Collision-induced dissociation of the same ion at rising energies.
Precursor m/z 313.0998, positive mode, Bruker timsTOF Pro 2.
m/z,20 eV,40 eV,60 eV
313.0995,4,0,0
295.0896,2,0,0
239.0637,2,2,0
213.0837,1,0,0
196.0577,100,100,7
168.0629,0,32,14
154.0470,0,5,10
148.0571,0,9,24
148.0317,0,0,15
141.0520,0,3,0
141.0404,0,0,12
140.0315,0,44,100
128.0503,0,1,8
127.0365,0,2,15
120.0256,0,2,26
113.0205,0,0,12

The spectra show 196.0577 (C10H8F2NO+) as the strongest signal at low energy, with 140.0315 (C7H4F2N+) taking its place at high energy.
ADDUCT: [M+H]+
FRAGMENTS: 196.0577 C10H8F2NO+, 168.0629 C9H8F2N+, 148.0317 C9H5FO+, 141.0404 C6H7NO3+, 140.0315 C7H4F2N+, 127.0365 C7H5F2+, 113.0205 C6H3F2+
FORMULA: C14H14F2N2O4
SMILES: c1ccc(F)c(N2CC(NC(=O)C(C)C(=O)O)CC2=O)c1F
